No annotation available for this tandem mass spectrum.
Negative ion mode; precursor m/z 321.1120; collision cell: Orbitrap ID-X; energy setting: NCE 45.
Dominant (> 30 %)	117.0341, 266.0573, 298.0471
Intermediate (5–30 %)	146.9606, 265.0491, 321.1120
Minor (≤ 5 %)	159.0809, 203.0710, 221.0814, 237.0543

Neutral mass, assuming [M-H]-: 321.1120 + 1.0073 = 322.1193 Da.
Mass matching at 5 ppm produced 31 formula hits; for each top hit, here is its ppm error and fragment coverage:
C10H16F2N6O4 -2.6 ppm, 81%
C18H20F2OS -3.2 ppm, 81%
C20H18O4 -3.8 ppm, 81%
Candidate C20H18O4 preferred (-3.8 ppm, RDBE 12); candidates such as C10H16F2N6O4 achieve the same coverage only with more heteroatom kinds.
Which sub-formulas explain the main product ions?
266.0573 C16H10O4-, loss of C4H7
265.0491 C16H9O4-, loss of butene (C4H8)
237.0543 C15H9O3-, loss of C5H8O
117.0341 C8H5O-, loss of C12H12O3
Structural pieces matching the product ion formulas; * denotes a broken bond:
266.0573 *Cc1cc2c(=O)cc(-c3ccc(O)cc3)oc2cc1O
265.0491 *Cc1cc2c(=O)cc(-c3ccc(O)cc3)oc2cc1O
The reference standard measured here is Licoflavone A, C20H18O4, c1(=O)cc(-c2ccc(O)cc2)oc2cc(O)c(CC=C(C)C)cc12.
Similar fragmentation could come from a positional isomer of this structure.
